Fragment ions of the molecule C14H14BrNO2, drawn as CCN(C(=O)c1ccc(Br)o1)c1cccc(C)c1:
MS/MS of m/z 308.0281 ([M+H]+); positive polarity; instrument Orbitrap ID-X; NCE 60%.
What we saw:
| m/z | rel. int. | ion |
|---|---|---|
| 172.9232 | 100 | C5H2BrO2+ |
| 171.9391 | 19 | C5H3BrNO+ |
| 134.0597 | 19 | C8H8NO+ |
| 116.9331 | 12 | C3H2Br+ |
| 109.0644 | 5 |  |
| 106.0647 | 9 | C7H8N+ |
| 91.0538 | 9 | C7H7+ |
